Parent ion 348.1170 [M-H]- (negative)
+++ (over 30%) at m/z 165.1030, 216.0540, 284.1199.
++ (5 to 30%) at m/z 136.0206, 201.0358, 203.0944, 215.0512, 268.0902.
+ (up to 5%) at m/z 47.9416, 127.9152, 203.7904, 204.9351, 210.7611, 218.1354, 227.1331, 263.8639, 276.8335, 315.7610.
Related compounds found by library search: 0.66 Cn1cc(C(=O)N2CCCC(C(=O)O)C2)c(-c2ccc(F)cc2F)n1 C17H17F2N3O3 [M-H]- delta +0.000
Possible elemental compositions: C17H17F2N3O3 (+1.4 ppm), C11H23Cl2F2N5O (-1.4 ppm), C17H20FN3O2S (-5.0 ppm), C16H25Cl2NO3 (+9.0 ppm); 77 CHNOPSFCl formulas within 10 ppm
Formula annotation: C17H17F2N3O3
Predicted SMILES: Cn1cc(C(=O)N2CCC(C(=O)O)CC2)c(-c2ccc(F)cc2F)n1
MS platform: Bruker timsTOF Pro 2
Collision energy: 40 eV
Collision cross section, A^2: 190.7
